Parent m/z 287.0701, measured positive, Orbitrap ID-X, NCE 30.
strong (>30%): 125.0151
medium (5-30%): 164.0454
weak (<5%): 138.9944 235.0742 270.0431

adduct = [M+H]+
neutral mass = 286.0621
formula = C14H11ClN4O
fragments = 125.0151 C7H6Cl+
groups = amide; benzene ring; pyrazole; pyrimidine; aryl chloride
smiles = O=C(NCc1cccc(Cl)c1)c1cc2ncccn2n1
name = N-(3-chlorobenzyl)pyrazolo[1,5-a]pyrimidine-2-carboxamide
